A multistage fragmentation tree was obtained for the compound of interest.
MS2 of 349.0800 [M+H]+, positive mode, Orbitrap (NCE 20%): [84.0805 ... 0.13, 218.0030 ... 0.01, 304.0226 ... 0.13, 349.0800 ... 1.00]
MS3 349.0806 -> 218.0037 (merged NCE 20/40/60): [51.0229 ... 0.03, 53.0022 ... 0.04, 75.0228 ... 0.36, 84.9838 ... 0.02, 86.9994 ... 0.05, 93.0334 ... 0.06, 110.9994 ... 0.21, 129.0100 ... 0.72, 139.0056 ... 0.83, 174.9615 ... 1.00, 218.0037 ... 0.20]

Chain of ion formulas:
C14H22ClN2O2S2+ -(C6H13NS)-> C8H9ClNO2S+
formula: C14H21ClN2O2S2
smiles: CN(C)CC1CSCCCN1S(=O)(=O)c1cccc(Cl)c1
